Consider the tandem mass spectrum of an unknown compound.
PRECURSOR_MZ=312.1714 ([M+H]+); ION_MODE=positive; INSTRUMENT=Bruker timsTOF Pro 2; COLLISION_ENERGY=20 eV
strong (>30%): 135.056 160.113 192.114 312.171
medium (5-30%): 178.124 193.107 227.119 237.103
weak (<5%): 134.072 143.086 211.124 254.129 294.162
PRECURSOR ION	C18H22N3O2+
FRAGMENTS	237.103 C15H13N2O+; 192.114 C10H14N3O+; 178.124 C11H16NO+; 160.113 C11H14N+; 135.056 C7H7N2O+
FORMULA	C18H21N3O2
RDBE	10
SMILES	CC1COC(c2ccccc2)CN1C(=O)c1n[nH]c2c1CCC2
NAME	4-{1H,4H,5H,6H-cyclopenta[c]pyrazole-3-carbonyl}-5-methyl-2-phenylmorpholine
